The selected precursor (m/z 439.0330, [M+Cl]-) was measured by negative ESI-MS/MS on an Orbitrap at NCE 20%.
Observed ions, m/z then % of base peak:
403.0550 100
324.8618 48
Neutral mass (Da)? 404.0637. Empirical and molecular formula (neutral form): C21H17BrN4. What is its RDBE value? 15. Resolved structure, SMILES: Cc1ccc(Nc2nnc(Cc3ccncc3)c3ccccc23)cc1Br.
